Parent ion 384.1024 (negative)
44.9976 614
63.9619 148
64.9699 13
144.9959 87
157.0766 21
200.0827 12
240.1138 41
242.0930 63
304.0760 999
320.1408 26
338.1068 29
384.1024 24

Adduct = [M-H]-
Neutral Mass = 385.1096
Candidate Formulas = C19H19N3O4S (+0.1 ppm), C19H16F5NO2 (-1.2 ppm), C12H25ClN5O3PS (-1.9 ppm), C11H23F3NO8P (-4.3 ppm); 71 CHNOPSFCl formulas within 5 ppm
Formula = C19H19N3O4S
Fragments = 304.0760 C14H14N3O3S-, 240.1138 C14H14N3O-, 144.9959 C5H5O3S-, 63.9619 O2S-
Smiles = c1(C(=O)N2CC(S(=O)(=O)Cc3ccco3)C2)cc(-c2ccccc2)nn1C
Instrument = Orbitrap ID-X
Collision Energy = NCE 15
